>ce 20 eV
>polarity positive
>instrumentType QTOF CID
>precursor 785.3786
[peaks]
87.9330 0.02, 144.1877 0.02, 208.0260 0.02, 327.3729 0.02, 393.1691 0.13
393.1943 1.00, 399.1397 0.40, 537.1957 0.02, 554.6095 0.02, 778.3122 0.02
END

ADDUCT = [2M+H]+
FORMULA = C22H24N4O3
PRECURSOR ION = C44H49N8O6+
